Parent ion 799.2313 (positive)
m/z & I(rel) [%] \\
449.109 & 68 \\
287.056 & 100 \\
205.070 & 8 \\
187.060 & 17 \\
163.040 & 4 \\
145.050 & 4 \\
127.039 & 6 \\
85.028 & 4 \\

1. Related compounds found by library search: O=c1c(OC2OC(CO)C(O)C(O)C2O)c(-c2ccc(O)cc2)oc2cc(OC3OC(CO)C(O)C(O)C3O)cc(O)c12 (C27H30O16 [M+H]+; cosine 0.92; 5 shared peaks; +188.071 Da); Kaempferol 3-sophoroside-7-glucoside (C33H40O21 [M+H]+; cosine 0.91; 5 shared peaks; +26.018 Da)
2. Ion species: [M+H]+
3. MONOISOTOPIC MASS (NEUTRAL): 798.2219
4. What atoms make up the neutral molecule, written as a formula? C35H42O21
5. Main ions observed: 449.109 C21H21O11+, 287.056 C15H11O6+, 187.060 C8H11O5+
6. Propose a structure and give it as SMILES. CC(=O)OCC1OC(Oc2c(-c3ccc(O)cc3)oc3cc(OC4OC(CO)C(O)C(O)C4O)cc(O)c3c2=O)C(OC2OC(C)C(O)C(O)C2O)C(O)C1O
7. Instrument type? Orbitrap ID-X
8. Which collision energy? 20% (normalized)
